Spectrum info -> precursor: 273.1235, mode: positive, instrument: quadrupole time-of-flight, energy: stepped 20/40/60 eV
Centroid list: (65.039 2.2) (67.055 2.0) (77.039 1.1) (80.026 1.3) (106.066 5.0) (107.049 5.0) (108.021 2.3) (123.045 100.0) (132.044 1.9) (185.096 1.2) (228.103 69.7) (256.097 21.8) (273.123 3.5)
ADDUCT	[M+H]+
PRECURSOR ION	C15H17N2O3+
FRAGMENTS	256.097 C15H14NO3+, 228.103 C14H14NO2+, 123.045 C7H7O2+
NEUTRAL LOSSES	H3N (ammonia) to 256.097, CH3NO (formamide (or NH3 + CO)) to 228.103
FORMULA	C15H16N2O3
RDBE	9
GROUPS	amide, benzene ring, furan
SMILES	CCc1ccc(C(=O)Nc2ccc(CC(N)=O)cc2)o1
